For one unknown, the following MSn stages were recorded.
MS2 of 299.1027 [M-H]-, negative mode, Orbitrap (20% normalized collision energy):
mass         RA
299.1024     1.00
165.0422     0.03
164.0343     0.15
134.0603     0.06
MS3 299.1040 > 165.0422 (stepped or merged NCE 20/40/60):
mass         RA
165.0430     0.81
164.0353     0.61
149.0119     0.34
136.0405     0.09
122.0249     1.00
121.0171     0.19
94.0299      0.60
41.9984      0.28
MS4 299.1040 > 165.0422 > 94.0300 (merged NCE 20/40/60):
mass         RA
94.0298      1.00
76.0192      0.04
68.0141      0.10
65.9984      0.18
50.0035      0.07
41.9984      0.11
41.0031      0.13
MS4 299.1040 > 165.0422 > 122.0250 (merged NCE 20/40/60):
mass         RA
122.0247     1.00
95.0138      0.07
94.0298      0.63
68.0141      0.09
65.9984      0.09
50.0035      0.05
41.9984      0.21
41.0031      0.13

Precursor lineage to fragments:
C16H15N2O4- -(C8H8NO)-> C8H7NO3- -(C3H3O2)-> C5H4NO-
C16H15N2O4- -(C8H8NO)-> C8H7NO3- -(C2H3O)-> C6H4NO2-
Q: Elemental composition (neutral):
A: C16H16N2O4
Q: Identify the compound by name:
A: N-(4-(4-Acetamido-2-hydroxyphenoxy)phenyl)acetamide
Q: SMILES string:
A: CC(=O)Nc1ccc(Oc2ccc(NC(C)=O)cc2O)cc1
